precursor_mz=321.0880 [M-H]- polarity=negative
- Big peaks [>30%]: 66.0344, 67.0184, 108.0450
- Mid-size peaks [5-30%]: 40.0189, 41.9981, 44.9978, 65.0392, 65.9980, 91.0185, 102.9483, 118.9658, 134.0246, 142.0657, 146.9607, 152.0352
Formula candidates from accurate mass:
C18H14N2O4 (-0.2 ppm), C10H16ClFN6O3 (-1.1 ppm), C12H20Cl2N4O2 (-3.3 ppm), C15H15FN2O5 (-3.8 ppm), C11H16F6N2S (+4.5 ppm); 33 CHNOPSFCl formulas within 5 ppm
Empirical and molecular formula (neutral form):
C18H14N2O4
Which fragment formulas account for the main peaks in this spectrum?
142.0657 C10H8N-; 134.0246 C7H4NO2-; 108.0450 C6H6NO-; 91.0185 C6H3O-; 41.9981 CNO-
Precursor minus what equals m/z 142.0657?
C8H5NO4
In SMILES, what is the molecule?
c1cccc2ccc(NC(=O)Nc3cc(O)cc(C(=O)O)c3)cc12
Best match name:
FzM1.8
Instrument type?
Orbitrap ID-X
Collision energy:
NCE 60
